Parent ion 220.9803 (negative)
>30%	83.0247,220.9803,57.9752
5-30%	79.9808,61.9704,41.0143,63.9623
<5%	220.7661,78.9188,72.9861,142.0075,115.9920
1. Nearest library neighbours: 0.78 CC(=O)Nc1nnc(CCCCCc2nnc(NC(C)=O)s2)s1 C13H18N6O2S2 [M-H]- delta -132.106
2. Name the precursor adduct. [M-H]-
3. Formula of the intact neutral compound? C4H6N4O3S2
4. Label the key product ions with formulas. 79.9808 H2NO2S-, 63.9623 O2S-, 61.9704 NOS-
5. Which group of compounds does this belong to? Organoheterocyclic compounds > Azoles > Thiadiazoles
6. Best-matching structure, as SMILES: CC(=O)Nc1nnc(S(N)(=O)=O)s1
7. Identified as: acetazolamide
8. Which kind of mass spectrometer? Orbitrap ID-X
9. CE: merged NCE 20/30/60
